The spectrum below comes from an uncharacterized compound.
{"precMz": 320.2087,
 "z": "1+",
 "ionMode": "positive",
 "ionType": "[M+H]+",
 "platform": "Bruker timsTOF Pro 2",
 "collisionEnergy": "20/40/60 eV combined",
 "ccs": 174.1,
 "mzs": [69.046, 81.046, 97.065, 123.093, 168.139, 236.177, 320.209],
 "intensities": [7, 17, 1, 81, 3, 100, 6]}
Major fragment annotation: 236.177 C13H22N3O+; 123.093 C7H11N2+; 81.046 C4H5N2+
Label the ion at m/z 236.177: C13H22N3O+
Mass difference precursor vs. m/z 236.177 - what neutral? C3H4N2O
Formula: C16H25N5O2
Inferred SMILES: n1cccn1CCC(C)NC(c1nc(C)no1)C1CCOCC1
